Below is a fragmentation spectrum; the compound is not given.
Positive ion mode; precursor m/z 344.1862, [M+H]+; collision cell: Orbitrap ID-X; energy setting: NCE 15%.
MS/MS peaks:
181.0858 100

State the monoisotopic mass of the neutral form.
343.1784
Which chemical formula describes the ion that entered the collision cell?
C20H26NO4+
Product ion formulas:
181.0858 C10H13O3+
Composition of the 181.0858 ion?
C10H13O3+
Lost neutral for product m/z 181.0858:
C10H13NO
Best-fit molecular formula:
C20H25NO4
DBE:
9
Please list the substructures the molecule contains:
methoxy; secondary amine; benzene ring
SMILES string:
COc1cc(OC)c(OC)cc1CNCC1OCCc2ccccc21
